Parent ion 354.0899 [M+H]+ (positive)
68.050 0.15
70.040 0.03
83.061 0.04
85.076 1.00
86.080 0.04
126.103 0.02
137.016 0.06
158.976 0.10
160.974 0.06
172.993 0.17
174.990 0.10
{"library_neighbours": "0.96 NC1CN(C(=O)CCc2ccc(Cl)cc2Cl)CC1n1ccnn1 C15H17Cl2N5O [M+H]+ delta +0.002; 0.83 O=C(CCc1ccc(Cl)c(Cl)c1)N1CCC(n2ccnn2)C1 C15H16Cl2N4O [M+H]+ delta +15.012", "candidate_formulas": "C9H21ClFN3O6S (+0.7 ppm), C15H13F2N3O5 (+0.8 ppm), C12H14F3N3O6 (-2.4 ppm), C15H17Cl2N5O (+4.6 ppm), C13H18F3N3OS2 (-4.9 ppm); 109 CHNOPSFCl formulas within 10 ppm", "formula": "C15H17Cl2N5O", "fragments": "172.993 C8H7Cl2+, 85.076 C4H9N2+, 68.050 C4H6N+", "smiles": "NC1CN(C(=O)CCc2ccc(Cl)c(Cl)c2)CC1n1ccnn1", "name": "1-[(3R,4S)-3-amino-4-(1H-1,2,3-triazol-1-yl)pyrrolidin-1-yl]-3-(3,4-dichlorophenyl)propan-1-one", "instrument": "Bruker timsTOF Pro 2", "collision_energy": "40 eV", "ccs": "171.3"}
